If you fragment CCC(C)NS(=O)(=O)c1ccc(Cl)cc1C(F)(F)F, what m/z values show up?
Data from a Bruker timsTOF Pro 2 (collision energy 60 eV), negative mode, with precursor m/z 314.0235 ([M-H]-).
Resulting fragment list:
HIGH (>30%) | 178.9877 [C7H3ClF3-], 63.9627 [O2S-], 92.9960
MID (5-30%) | 64.9719 [HO2S-], 68.9957 [CF3-], 158.0385
LOW (<5%) | 68.9999, 68.9975
Collision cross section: 158.3
